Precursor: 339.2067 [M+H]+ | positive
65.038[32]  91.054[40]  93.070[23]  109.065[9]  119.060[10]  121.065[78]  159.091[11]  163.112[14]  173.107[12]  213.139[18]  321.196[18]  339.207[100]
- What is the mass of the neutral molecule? 338.1994
- Formula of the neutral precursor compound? C21H26N2O2
- Neutral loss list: H2O (water) to 321.196
- What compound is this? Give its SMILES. CCC(O)c1nc2ccccc2n1CCCCOc1ccc(C)cc1
- Which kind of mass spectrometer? Orbitrap ID-X, MSn scans merged into one pseudo-MS2
- CE: NCE 20/40/45/60 merged
